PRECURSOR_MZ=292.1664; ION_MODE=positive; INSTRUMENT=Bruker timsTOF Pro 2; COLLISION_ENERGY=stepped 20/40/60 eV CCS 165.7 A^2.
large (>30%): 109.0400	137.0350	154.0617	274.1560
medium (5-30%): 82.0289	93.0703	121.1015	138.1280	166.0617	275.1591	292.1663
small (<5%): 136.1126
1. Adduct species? [M+H]+
2. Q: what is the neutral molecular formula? C15H21N3O3
3. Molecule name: 2-(5-methoxypyrimidine-2-carbonyl)-decahydroisoquinolin-4a-ol
4. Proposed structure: COc1cnc(C(=O)N2CCC3(O)CCCCC3C2)nc1
